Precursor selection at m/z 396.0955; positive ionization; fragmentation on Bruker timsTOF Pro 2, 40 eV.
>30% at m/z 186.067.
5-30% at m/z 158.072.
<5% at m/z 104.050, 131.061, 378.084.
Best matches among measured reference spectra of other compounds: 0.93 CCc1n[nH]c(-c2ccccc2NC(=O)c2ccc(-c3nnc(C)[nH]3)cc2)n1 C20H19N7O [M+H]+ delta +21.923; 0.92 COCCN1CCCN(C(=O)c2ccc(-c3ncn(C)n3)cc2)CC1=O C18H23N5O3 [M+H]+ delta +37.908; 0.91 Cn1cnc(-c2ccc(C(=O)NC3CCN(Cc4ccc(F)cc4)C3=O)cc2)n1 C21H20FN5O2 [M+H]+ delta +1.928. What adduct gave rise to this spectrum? [M+H]+. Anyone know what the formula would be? C19H17N5OS2. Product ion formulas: 186.067 C10H8N3O+; 158.072 C9H8N3+. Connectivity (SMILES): Cc1ccc(-c2nc(NC(=O)c3ccc(Cc4nnc[nH]4)cc3)sc2C)s1.
